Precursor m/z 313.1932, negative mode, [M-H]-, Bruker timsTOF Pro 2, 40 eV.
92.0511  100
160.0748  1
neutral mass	314.1994
candidate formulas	C10H28FN6O2P (+3.0 ppm), C19H26N2O2 (+3.3 ppm), C14H26F4N2O (+7.5 ppm), C14H24F2N6 (-8.2 ppm), C16H27F5 (-9.0 ppm); 19 CHNOPSFCl formulas within 10 ppm
formula	C19H26N2O2
precursor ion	C19H25N2O2-
groups	amide, secondary amine, benzene ring
name	3-({4-oxaspiro[bicyclo[3.2.0]heptane-6,1'-cyclobutan]-7-yl}amino)-N-phenylbutanamide
smiles	CC(CC(=O)Nc1ccccc1)NC1C2CCOC2C12CCC2
